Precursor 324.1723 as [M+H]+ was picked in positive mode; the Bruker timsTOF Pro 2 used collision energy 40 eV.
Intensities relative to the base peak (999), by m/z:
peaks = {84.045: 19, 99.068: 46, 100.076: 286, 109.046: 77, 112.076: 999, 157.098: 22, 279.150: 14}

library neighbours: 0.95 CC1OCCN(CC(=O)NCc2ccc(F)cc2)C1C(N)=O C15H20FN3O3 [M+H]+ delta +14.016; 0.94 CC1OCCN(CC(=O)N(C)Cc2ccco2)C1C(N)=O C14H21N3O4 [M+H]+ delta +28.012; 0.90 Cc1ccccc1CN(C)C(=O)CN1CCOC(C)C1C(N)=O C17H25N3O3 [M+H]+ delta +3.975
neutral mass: 323.1645
formula: C16H22FN3O3
precursor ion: C16H23FN3O3+
fragments: 112.076 C6H10NO+; 109.046 C7H6F+; 100.076 C5H10NO+
name: (2R,3S)-4-({[(4-fluorophenyl)methyl](methyl)carbamoyl}methyl)-2-methylmorpholine-3-carboxamide
smiles: CC1OCCN(CC(=O)N(C)Cc2ccc(F)cc2)C1C(N)=O
